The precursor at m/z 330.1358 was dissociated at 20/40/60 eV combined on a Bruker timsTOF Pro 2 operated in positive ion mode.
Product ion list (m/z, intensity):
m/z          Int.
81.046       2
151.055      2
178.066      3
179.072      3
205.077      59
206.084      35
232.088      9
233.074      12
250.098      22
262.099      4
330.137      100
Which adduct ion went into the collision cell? [M+H]+
State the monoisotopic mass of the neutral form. 329.1277
Precursor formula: C19H16N5O+
What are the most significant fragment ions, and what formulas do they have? 250.098 C15H12N3O+, 206.084 C14H10N2+, 205.077 C14H9N2+
Note: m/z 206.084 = C14H10N2+
Going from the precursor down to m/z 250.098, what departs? C4H4N2
From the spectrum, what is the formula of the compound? C19H15N5O
What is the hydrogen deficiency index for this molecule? 15
Substructure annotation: amide; benzene ring; pyridine; pyrazole
Resolved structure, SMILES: O=C(NCc1cc[nH]n1)c1cc(-c2ccncc2)nc2ccccc12
